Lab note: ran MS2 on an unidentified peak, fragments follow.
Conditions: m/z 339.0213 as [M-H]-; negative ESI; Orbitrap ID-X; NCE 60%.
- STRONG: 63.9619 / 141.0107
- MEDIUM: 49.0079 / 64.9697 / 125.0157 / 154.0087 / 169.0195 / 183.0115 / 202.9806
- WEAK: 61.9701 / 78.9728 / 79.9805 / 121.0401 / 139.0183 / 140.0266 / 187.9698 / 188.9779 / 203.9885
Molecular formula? C14H13ClN2O4S
Compound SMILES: Cc1cc(S(=O)(=O)NCc2cc(Cl)ccn2)ccc1C(=O)O
